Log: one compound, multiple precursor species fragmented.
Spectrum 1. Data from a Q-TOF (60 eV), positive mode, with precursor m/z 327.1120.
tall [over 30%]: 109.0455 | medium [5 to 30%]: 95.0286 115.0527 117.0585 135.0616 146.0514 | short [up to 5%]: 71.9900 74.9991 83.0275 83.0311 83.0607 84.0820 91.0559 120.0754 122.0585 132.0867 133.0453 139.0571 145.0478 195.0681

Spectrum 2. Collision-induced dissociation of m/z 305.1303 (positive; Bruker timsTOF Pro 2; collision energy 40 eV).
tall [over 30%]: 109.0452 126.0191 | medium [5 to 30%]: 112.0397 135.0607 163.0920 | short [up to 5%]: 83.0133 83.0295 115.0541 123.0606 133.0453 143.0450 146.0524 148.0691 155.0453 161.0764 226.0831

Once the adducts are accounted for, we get 304.1228 from 327.1120 as [M+Na]+, 304.1230 from 305.1303 as [M+H]+.
Candidate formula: C16H17FN2O3
Annotate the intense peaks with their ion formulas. from the [M+Na]+ precursor, 135.0616 C9H8F+, 133.0453 C9H6F+, 109.0455 C7H6F+, 95.0286 C6H4F+
Structure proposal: O=C(c1cc(CO)on1)N1CCCC1Cc1ccc(F)cc1
